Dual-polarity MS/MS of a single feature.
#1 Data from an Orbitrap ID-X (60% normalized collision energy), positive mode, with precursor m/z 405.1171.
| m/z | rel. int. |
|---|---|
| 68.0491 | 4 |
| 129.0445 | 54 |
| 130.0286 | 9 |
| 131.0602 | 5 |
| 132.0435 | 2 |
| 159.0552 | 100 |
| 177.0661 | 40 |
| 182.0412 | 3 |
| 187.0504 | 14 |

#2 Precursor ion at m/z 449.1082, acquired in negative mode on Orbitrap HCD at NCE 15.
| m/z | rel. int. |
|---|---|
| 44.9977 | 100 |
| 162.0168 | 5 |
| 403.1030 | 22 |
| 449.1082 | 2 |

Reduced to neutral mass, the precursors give 404.1098 from 405.1171 as [M+H]+, 404.1100 from 449.1082 as [M+HCOO]-.
Q: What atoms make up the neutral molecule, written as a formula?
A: C19H15F3N4O3
Q: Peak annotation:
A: from the [M+H]+ precursor, 187.0504 C10H7N2O2+, 177.0661 C9H9N2O2+, 159.0552 C9H7N2O+, 130.0286 C8H4NO+, 129.0445 C8H5N2+
Q: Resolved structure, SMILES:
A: O=c1c2ccccc2ncn1CC(=O)N1CC(Oc2ccnc(C(F)(F)F)c2)C1
